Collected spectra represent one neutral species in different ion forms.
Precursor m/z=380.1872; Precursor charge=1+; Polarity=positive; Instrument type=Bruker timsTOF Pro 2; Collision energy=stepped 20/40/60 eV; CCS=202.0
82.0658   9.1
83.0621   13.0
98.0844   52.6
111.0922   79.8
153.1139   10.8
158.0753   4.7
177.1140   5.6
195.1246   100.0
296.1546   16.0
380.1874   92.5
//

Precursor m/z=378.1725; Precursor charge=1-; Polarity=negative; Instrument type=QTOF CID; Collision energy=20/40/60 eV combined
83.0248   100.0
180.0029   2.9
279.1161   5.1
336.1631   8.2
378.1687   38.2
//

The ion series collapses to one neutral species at 379.1799 from 380.1872 as [M+H]+; 379.1798 from 378.1725 as [M-H]-.
Give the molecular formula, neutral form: C16H25N7O2S. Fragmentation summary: from the [M+H]+ precursor, 296.1546 C13H22N5OS+, 195.1246 C9H15N4O+, 111.0922 C6H11N2+, 98.0844 C5H10N2+, 83.0621 C4H7N2+. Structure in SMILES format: Cc1nc(CN2CCN(CC(=O)Nc3nnc(C(C)(C)C)s3)CC2)no1. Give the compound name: N-(5-tert-butyl-1,3,4-thiadiazol-2-yl)-2-{4-[(5-methyl-1,2,4-oxadiazol-3-yl)methyl]piperazin-1-yl}acetamide.
